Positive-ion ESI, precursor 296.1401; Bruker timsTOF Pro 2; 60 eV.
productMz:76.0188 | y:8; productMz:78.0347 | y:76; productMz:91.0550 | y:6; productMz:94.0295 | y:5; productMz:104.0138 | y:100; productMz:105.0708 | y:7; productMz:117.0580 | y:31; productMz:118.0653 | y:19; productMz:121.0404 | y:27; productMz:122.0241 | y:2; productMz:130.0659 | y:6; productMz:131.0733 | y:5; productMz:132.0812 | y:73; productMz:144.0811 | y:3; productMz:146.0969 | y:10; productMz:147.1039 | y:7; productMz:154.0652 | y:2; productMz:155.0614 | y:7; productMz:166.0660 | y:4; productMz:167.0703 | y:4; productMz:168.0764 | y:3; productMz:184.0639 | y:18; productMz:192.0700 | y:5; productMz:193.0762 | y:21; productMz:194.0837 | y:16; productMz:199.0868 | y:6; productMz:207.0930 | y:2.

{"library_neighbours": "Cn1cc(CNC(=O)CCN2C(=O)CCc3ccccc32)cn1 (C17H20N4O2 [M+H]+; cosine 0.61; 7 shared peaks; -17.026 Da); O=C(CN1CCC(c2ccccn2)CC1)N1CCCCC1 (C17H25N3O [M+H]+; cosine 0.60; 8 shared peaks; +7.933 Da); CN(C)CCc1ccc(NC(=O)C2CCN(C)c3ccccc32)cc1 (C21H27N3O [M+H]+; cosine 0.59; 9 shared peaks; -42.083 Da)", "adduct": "[M+H]+", "neutral_mass": "295.1321", "formula": "C17H17N3O2", "smiles": "CCc1cccc2c1N(C(=O)c1cccc(C(N)=O)n1)CC2", "name": "6-(7-ethyl-2,3-dihydro-1H-indole-1-carbonyl)pyridine-2-carboxamide"}
